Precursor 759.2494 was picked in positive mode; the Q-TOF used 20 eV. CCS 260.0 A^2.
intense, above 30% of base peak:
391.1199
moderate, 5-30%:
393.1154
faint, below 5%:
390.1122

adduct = [2M+Na]+
formula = C18H22ClFN2O3
precursor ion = C36H44Cl2F2N4NaO6+
